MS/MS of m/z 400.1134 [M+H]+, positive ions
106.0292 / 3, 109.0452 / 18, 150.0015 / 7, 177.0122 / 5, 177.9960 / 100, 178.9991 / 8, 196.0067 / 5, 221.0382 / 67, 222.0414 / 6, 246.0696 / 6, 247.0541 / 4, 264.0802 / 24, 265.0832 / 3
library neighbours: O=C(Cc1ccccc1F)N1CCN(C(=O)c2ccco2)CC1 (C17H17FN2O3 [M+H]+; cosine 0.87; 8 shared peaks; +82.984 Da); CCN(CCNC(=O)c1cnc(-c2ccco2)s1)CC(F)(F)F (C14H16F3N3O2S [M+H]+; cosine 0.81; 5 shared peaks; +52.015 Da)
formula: C20H18FN3O3S
precursor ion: C20H19FN3O3S+
diagnostic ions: 109.0452 = fluorobenzyl
rdbe: 13
smiles: O=C(Cc1ccccc1F)N1CCN(C(=O)c2csc(-c3ccoc3)n2)CC1
instrument: Bruker timsTOF Pro 2
collision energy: 40 eV
ccs: 180.7
